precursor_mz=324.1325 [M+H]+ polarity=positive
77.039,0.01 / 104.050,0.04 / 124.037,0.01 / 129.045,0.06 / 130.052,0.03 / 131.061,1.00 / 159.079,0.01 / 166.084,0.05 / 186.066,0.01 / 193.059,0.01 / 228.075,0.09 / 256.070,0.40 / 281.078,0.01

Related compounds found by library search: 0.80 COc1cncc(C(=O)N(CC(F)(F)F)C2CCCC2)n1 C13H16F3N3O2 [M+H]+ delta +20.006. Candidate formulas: C11H22N3O6P (+1.9 ppm), C16H16F3N3O (+2.1 ppm), C13H17N5O5 (+7.0 ppm), C13H25NO4S2 (+8.4 ppm); 42 CHNOPSFCl formulas within 10 ppm. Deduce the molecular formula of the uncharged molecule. C16H16F3N3O. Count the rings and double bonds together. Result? 9. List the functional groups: amide, benzene ring, trifluoromethyl. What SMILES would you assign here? CC(C1CC1)N(CC(F)(F)F)C(=O)c1cnc2ccccc2n1. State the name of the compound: N-(1-cyclopropylethyl)-N-(2,2,2-trifluoroethyl)quinoxaline-2-carboxamide. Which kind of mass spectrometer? Bruker timsTOF Pro 2. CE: 40 eV. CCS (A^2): 170.3.
